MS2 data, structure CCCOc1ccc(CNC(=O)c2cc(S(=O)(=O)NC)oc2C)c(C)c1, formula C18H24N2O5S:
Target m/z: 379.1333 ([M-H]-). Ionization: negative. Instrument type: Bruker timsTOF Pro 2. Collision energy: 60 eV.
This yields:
mz	63.962	64.970	77.968	79.982	81.034	84.045	90.036	93.997	106.044	107.048	107.051	123.031	132.042	132.045	132.050	134.060
Relative intensity	33	96	5	9	23	4	3	74	8	8	8	6	9	23	6	100
assignment	O2S-	HO2S-	-	H2NO2S-	C5H5O-	-	C6H4N-	CH4NO2S-	C7H6O-	-	C7H7O-	-	-	C8H6NO-	C5H10NOS-	C8H8NO-
Collision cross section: 209.6
